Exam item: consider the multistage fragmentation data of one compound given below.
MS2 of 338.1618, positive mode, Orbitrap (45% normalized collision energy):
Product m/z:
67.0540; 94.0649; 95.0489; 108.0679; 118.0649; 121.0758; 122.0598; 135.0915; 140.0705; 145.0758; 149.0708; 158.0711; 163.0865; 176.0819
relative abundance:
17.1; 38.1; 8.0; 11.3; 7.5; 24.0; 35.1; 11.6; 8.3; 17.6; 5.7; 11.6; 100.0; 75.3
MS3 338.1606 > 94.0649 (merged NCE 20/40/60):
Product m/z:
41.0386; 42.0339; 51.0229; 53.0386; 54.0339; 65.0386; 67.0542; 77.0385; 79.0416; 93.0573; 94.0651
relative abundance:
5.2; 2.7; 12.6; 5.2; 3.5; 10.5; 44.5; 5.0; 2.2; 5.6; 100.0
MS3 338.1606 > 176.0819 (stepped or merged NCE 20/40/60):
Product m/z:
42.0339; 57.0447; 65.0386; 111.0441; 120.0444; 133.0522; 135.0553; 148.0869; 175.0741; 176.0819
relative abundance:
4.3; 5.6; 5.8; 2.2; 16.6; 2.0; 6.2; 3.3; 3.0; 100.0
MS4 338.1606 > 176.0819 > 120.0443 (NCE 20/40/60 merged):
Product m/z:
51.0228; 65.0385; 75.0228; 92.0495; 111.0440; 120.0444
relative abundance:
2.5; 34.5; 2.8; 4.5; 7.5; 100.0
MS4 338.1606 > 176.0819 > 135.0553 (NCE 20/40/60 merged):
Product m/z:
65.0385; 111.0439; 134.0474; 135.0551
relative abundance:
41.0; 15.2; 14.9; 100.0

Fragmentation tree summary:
C18H20N5O2+ -(C9H10N2O)-> C9H10N3O+ -(C2H4N2)-> C7H6NO+
C18H20N5O2+ -(C9H10N2O)-> C9H10N3O+ -(C2H3N)-> C7H7N2O+
State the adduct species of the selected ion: [M+H]+. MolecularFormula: C18H19N5O2. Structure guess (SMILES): Cc1ncc(C(=O)Oc2ccc(-c3ncn(C)n3)cc2)c(C(C)C)n1.
